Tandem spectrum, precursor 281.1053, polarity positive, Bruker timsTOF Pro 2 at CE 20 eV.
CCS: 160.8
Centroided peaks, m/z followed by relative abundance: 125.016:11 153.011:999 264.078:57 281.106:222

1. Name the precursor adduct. [M+H]+
2. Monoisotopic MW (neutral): 280.0979
3. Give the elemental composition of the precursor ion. C14H18ClN2O2+
4. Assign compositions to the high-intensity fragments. 264.078 C14H15ClNO2+, 153.011 C8H6ClO+
5. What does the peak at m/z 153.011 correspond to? C8H6ClO+
6. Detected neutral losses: H3N (ammonia) to 264.078
7. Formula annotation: C14H17ClN2O2
8. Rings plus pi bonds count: 7
9. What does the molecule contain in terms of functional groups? amide, benzene ring, pyrrolidine, aryl chloride
10. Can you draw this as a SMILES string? C1(C)CN(C(=O)c2ccc(C)cc2Cl)CC1C(N)=O
11. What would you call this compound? (3S,4S)-1-(2-chloro-4-methylbenzoyl)-4-methylpyrrolidine-3-carboxamide
